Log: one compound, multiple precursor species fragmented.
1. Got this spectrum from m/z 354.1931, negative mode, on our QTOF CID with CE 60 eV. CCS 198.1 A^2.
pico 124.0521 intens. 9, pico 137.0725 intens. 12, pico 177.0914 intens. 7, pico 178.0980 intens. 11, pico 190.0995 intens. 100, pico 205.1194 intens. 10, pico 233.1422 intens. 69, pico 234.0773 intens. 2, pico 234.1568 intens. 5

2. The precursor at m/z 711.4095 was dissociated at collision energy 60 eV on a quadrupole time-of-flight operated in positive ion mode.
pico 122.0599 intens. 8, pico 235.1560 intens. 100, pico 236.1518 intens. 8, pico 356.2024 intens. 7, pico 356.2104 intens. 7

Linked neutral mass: 355.2004 from 354.1931 as [M-H]-; 355.2011 from 711.4095 as [2M+H]+
{"formula": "C19H25N5O2", "fragments": "from the [2M+H]+ precursor, 235.1560 C12H19N4O+, 122.0599 C7H8NO+", "smiles": "CCc1[nH]ccc1C(=O)N1CCC(c2cc(O)nc(N3CCCC3)n2)C1"}
